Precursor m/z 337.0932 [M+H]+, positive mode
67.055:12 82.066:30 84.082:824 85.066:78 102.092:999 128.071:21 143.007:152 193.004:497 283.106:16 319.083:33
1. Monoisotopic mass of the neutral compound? 336.0852
2. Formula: C14H16ClF3N2O2
3. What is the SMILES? FC(F)(F)C(NC(=O)N1CCCC1CO)c1ccc(Cl)cc1
4. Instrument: Bruker timsTOF Pro 2
5. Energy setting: 40 eV
6. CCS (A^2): 175.4
